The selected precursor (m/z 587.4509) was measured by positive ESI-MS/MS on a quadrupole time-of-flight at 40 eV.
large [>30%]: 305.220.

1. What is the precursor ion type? [2M+Na]+
2. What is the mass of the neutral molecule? 282.2307
3. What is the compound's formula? C16H30N2O2
